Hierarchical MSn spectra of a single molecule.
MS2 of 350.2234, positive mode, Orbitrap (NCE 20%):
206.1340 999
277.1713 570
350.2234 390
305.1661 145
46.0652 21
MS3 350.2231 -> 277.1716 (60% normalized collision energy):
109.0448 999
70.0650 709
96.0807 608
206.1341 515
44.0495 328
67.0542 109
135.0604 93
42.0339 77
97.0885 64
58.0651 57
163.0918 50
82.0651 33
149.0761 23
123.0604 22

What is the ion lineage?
C19H29FN3O2+ -(C3H7NO)-> C16H22FN2O+
{"adduct": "[M+H]+", "formula": "C19H28FN3O2", "smiles": "CC(NC(=O)CN1CCC(Cc2cccc(F)c2)CC1)C(=O)N(C)C"}
